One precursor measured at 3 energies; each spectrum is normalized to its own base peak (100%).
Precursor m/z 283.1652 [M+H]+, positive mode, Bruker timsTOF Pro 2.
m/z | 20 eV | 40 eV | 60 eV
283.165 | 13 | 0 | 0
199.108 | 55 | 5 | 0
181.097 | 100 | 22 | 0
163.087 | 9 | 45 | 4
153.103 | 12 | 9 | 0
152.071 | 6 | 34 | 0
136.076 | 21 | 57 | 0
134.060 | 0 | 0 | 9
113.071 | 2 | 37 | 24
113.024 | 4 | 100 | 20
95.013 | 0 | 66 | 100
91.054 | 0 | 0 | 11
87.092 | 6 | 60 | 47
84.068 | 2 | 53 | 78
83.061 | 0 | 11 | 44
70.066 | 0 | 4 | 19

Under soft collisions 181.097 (C9H13N2O2+) leads; under hard collisions 95.013 (C5H3O2+) leads.
For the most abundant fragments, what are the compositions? 199.108 C9H15N2O3+, 181.097 C9H13N2O2+, 163.087 C9H11N2O+, 153.103 C8H13N2O+, 152.071 C8H10NO2+, 136.076 C8H10NO+, 113.071 C5H9N2O+, 113.024 C5H5O3+. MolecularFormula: C14H22N2O4. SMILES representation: CC(C)(C)C(=O)N1CCN(C(=O)C2(C(=O)O)CC2)CC1.
